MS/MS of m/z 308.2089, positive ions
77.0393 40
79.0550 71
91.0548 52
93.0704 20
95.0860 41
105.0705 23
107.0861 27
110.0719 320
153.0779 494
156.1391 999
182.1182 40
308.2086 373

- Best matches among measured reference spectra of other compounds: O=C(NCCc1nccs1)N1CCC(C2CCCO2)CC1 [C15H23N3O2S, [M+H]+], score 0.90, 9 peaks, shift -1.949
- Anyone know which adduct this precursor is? [M+H]+
- what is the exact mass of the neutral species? 307.2008
- Which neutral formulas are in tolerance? C15H25N5O2 (+2.6 ppm), C13H30N3O3P (-2.8 ppm), C14H29NO6 (+7.0 ppm), C10H23F2N9 (-9.2 ppm); 9 CHNOPSFCl formulas within 10 ppm
- Neutral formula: C15H25N5O2
- formula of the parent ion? C15H26N5O2+
- Propose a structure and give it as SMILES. CCc1nc(CNC(=O)N2CC(COC)(C3CCC3)C2)n[nH]1
- Which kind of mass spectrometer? Bruker timsTOF Pro 2
- CE: stepped 20/40/60 eV
- Collision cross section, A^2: 179.9
